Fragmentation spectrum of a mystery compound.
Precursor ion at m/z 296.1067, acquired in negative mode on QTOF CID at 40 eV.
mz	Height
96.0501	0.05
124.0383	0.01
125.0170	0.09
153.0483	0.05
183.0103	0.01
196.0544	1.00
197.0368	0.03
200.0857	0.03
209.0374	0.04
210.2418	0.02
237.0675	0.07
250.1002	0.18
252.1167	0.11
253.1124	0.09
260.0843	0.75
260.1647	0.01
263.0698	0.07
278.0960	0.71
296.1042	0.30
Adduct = [M-H]-
Formula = C15H20ClNO3
Name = 4-{[3-chloro-4-(propan-2-yl)phenyl]formamido}pentanoic acid
Smiles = CC(CCC(=O)O)NC(=O)c1ccc(C(C)C)c(Cl)c1
